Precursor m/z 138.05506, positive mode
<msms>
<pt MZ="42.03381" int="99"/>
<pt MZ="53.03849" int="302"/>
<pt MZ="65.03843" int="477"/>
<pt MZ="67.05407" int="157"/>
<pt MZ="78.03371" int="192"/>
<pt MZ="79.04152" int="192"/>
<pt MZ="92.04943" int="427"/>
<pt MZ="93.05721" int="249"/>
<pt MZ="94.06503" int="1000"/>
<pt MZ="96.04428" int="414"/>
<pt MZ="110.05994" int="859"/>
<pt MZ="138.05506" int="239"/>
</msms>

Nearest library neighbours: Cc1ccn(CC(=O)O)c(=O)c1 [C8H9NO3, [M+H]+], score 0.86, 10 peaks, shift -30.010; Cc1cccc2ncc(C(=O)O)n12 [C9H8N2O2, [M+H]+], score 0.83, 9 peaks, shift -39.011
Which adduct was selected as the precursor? [M]+
So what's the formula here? C7H8NO2+
What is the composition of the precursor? C7H8NO2+
Neutral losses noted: CO (carbon monoxide) to 110.05994, CO2 (carbon dioxide) to 94.06503, CH2O2 (formic acid (or H2O + CO)) to 92.04943
Which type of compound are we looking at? Pyridinecarboxylic acids and derivatives
Can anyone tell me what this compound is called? Trigonelline
Proposed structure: C[n+]1cccc(C(=O)O)c1
MS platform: Orbitrap ID-X
CE: 60% (normalized)
